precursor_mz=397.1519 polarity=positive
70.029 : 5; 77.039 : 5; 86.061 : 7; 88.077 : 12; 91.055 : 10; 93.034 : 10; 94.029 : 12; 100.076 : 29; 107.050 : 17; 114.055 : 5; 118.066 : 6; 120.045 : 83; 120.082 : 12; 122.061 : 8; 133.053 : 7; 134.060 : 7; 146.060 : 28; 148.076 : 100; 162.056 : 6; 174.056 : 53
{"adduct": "[M+H]+", "formula": "C20H20N4O5", "smiles": "c1cccc2c1OC(C(=O)N1CCOCC1)CN2Cc1nc(-c2ccco2)no1", "instrument": "Bruker timsTOF Pro 2", "collision_energy": "60 eV", "ccs": "186.0"}
